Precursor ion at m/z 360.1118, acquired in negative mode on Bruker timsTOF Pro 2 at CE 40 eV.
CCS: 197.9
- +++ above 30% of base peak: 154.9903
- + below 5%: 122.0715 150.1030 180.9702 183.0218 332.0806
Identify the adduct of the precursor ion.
[M-H]-
What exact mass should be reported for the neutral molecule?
361.1193
Report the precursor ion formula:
C18H19ClN3O3-
Assign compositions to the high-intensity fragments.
183.0218 C9H8ClO2-, 180.9702 C8H2ClO3-, 154.9903 C7H4ClO2-
Annotation, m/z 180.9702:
C8H2ClO3-
Which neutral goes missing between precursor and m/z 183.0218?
C9H11N3O
Deduce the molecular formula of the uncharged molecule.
C18H20ClN3O3
double_bond_equivalents:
10
Please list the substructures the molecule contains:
amide, benzene ring, pyrazole, aryl chloride
Known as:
2-(8-chloro-2,3-dihydro-1,4-benzodioxin-6-yl)-N-(3-cyclobutyl-1-methyl-1H-pyrazol-5-yl)acetamide
Structure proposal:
Cn1nc(C2CCC2)cc1NC(=O)Cc1cc(Cl)c2c(c1)OCCO2
